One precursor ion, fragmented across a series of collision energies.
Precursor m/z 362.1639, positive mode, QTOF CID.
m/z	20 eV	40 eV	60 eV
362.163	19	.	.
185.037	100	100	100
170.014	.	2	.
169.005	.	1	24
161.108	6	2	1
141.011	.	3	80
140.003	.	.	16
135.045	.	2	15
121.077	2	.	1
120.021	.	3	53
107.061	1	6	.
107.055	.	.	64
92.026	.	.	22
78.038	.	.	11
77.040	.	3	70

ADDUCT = [M+H]+
FRAGMENTS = 185.037 C9H10ClO2+, 169.005 C8H6ClO2+, 141.011 C7H6ClO+, 135.045 C8H7O2+, 77.040 C6H5+
FORMULA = C19H24ClN3O2
SMILES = COc1cc(CNC2CCN(c3ccccn3)CC2)cc(Cl)c1OC
